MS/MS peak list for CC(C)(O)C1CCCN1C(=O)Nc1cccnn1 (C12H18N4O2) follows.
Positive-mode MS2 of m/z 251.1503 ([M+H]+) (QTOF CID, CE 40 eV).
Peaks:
intense	112.1124 122.0353
moderate	84.0813 95.0860 96.0561 96.0817 97.0890 110.0970 138.0918
faint	79.0295 82.0657 130.1230
Ion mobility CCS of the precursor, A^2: 154.8
